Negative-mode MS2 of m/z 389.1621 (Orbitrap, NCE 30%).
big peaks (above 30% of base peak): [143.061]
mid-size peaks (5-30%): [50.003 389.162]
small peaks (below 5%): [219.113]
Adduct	[M-H]-
Formula	C22H22N4O3
Precursor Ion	C22H21N4O3-
Fragments	143.061 C9H7N2-, 50.003 C3N-
Smiles	Cc1c(NC(=O)c2cnn(-c3ccccc3)c2)cccc1C(=O)N1CCOCC1
